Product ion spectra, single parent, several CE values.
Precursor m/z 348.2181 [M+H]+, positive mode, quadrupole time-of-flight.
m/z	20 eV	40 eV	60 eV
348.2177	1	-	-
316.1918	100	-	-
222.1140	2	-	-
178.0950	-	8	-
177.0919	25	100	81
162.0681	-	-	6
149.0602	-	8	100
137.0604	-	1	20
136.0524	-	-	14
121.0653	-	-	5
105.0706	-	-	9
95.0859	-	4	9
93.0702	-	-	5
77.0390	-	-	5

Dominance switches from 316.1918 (C19H26NO3+) to 149.0602 (C9H9O2+) across the collision energy range.
1. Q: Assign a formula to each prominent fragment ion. 316.1918 C19H26NO3+, 177.0919 C11H13O2+, 149.0602 C9H9O2+, 137.0604 C8H9O2+, 136.0524 C8H8O2+
2. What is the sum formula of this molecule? C20H29NO4
3. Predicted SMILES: COC1(CNC(=O)C(C)(C)c2ccc3c(c2)OCCO3)CCCCC1
4. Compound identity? 2-(2,3-dihydro-1,4-benzodioxin-6-yl)-N-[(1-methoxycyclohexyl)methyl]-2-methylpropanamide
